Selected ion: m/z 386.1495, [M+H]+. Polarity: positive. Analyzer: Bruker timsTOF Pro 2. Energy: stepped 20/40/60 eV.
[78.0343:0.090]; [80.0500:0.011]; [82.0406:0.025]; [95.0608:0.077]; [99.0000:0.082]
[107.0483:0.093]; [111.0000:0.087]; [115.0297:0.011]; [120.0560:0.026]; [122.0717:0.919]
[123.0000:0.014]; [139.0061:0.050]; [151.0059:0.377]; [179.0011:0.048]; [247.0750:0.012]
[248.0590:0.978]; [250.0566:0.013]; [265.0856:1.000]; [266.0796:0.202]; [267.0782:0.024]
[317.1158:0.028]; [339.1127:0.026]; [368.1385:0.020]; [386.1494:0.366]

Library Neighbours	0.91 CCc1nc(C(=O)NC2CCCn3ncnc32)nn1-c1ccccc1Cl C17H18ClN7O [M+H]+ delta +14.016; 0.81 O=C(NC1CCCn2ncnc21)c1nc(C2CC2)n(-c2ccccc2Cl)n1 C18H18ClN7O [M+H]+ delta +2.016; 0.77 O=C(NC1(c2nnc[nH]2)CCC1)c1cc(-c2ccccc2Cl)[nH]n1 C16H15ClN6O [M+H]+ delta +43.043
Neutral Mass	385.1418
Formula	C18H20ClN7O
Fragments	265.0856 C12H14ClN4O+, 248.0590 C12H11ClN3O+, 122.0717 C6H8N3+
Smiles	C(C)Cc1nc(C(=O)NC2(c3nnc[nH]3)CCC2)nn1-c1ccccc1Cl
